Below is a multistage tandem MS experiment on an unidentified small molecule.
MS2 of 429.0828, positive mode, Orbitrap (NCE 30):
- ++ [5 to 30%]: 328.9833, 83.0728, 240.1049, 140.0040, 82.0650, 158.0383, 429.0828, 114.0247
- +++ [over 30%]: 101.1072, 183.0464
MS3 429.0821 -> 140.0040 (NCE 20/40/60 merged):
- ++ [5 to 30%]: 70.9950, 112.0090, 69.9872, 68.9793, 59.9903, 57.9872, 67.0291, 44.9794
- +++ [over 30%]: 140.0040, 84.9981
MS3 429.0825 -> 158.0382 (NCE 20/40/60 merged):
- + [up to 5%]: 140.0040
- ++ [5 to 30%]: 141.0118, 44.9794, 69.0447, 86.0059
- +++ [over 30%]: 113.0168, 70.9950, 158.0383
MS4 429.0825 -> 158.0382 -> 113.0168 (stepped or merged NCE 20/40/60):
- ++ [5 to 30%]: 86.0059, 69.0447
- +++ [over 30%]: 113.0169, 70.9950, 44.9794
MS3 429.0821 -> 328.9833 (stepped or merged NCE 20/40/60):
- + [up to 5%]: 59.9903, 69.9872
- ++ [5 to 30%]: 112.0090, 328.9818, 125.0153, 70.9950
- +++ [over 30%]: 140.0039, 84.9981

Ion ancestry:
C17H22ClN4O3S2+ -(C5H12N2)-> C12H10ClN2O3S2+
{"adduct": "[M+H]+", "formula": "C17H21ClN4O3S2", "class": "Benzenoids > Benzene and substituted derivatives > Benzenesulfonamides", "smiles": "Cc1c(Cl)cccc1S(=O)(=O)Nc1nc(CC(=O)N2CCN(C)CC2)cs1"}
